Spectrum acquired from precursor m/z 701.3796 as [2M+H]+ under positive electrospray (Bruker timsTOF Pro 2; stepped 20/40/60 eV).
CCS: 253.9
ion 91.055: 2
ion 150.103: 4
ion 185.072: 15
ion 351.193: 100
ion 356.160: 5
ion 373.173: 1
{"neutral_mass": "350.1855", "formula": "C19H22N6O", "precursor_ion": "C38H45N12O2+", "fragments": "351.193 C19H23N6O+, 185.072 C11H9N2O+, 150.103 C8H12N3+", "diagnostic_ions": "91.055 = benzyl/tropylium", "smiles": "O=C(NCc1nnc2n1CCCCC2)c1cnn(Cc2ccccc2)c1"}
